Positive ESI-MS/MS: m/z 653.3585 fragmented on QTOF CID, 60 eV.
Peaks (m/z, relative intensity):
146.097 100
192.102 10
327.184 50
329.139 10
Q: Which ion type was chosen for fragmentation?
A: [2M+H]+
Q: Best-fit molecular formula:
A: C18H22N4O2
Q: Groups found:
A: amide, alcohol, pyridine, pyrazole
Q: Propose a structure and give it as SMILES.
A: O=C(NC1CC(O)C1n1cccn1)C1(c2cccnc2)CCCC1
